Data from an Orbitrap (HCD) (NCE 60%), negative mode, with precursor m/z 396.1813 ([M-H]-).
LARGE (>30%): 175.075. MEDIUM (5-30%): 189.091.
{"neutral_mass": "397.1889", "formula": "C23H27NO5", "smiles": "c1(NC(=O)C2(c3ccc(OC)c(OC)c3)CCCC2)ccc(C(=O)OCC)cc1"}
